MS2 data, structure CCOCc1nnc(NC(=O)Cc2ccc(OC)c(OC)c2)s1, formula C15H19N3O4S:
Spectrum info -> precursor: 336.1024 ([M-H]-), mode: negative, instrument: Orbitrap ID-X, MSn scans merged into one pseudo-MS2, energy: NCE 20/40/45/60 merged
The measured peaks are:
40.0065:7 41.0143:5 57.9754:23 68.0015:34 72.9864:11 93.0346:13 121.0295:73 136.0528:32 158.0387:24 204.0537:37 219.0771:100 336.1014:81
